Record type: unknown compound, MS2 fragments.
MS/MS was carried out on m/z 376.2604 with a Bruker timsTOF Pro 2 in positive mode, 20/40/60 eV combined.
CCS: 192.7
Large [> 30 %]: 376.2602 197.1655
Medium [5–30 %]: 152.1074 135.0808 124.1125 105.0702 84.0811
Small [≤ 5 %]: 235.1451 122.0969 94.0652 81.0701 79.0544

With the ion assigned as [M+H]+, the free molecule has mass 376.2604 - 1.0073 = 375.2531.
Mass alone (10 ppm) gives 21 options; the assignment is C21H33N3O3, error +2.5 ppm, RDBE 7.
What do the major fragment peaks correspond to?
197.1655 C11H21N2O+, loss of C10H13NO2
152.1074 C9H14NO+, loss of C12H20N2O2
135.0808 C9H11O+, loss of C12H23N3O2
124.1125 C8H14N+, loss of C13H20N2O3
84.0811 C5H10N+, loss of C16H24N2O3
Rough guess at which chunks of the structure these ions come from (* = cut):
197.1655 *CN1CCOC2CC(N(C)C)CCC21
152.1074 *NCCc1ccccc1OC
135.0808 *CCc1ccccc1OC
124.1125 *C1CCC(N(C)C)CC1*
The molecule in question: 2-[7-(dimethylamino)-octahydro-2H-1,4-benzoxazin-4-yl]-N-[2-(2-methoxyphenyl)ethyl]acetamide (C21H33N3O3), SMILES COc1ccccc1CCNC(=O)CN1CCOC2CC(N(C)C)CCC21.
